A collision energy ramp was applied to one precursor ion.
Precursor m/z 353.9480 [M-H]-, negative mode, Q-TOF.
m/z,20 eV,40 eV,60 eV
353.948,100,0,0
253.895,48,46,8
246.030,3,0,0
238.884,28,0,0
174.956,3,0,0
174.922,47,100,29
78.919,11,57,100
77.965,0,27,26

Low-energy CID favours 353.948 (C10H13BrNO4S2-), whereas high-energy CID favours 78.919 (Br-).
FRAGMENTS: 253.895 C5H5BrNO2S2-; 238.884 C5H4BrO2S2-; 174.922 C5H4BrS-; 78.919 Br-; 77.965 NO2S-
FORMULA: C10H14BrNO4S2
SMILES: S(=O)(=O)(NC(C(=O)O)C(C)C)c1sc(C)cc1Br
